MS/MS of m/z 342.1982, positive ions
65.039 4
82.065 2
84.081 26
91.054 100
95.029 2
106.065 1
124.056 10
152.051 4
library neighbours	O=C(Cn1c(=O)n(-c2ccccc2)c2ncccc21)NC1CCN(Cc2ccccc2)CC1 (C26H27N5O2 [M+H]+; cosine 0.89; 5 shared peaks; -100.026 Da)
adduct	[M+H]+
formula	C20H24FN3O
fragments	152.051 C8H7FNO+; 124.056 C7H7FN+; 91.054 C7H7+; 84.081 C5H10N+; 65.039 C5H5+
diagnostic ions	91.054 = benzyl/tropylium; 84.081 = tetrahydropyridinium (piperidine type)
smiles	O=C(CCc1cncc(F)c1)N1CCCC(NCc2ccccc2)C1
instrument	Bruker timsTOF Pro 2
collision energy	60 eV
ccs	173.6
